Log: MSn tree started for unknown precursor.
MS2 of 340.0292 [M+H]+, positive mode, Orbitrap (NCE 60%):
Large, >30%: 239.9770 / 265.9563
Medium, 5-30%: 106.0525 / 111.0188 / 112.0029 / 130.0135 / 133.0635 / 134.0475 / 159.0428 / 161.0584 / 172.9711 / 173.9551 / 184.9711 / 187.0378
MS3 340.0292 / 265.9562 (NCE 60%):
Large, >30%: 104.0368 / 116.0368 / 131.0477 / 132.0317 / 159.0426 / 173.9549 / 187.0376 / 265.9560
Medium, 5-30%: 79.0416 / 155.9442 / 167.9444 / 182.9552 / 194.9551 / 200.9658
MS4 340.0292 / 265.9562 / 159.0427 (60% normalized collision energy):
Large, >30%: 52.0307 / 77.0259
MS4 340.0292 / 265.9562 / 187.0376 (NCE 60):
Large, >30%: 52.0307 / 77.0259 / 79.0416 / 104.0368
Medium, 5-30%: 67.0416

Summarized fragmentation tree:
C13H15BrN3O3+, minus C4H10O gives C9H5BrN3O2+
Q: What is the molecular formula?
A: C13H14BrN3O3
Q: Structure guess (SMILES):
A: Brc1ccc(N(CC)C(=O)c2coc(OCC)n2)nc1
